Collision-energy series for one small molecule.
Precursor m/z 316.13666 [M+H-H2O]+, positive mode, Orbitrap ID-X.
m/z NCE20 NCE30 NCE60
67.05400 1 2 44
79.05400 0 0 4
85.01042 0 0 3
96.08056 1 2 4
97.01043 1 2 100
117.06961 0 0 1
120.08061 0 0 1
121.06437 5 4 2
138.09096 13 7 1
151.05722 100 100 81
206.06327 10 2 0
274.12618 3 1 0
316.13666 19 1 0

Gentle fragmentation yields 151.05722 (C9H11S+) as the main ion, while stronger fragmentation makes 97.01043 (C5H5S+) the main ion.
formula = C18H23NO3S
smiles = Cc1cc(C(O)CNC(=O)C2(c3cccs3)CCCC2)c(C)o1
name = N-(2-(2,5-dimethylfuran-3-yl)-2-hydroxyethyl)-1-(thiophen-2-yl)cyclopentane-1-carboxamide
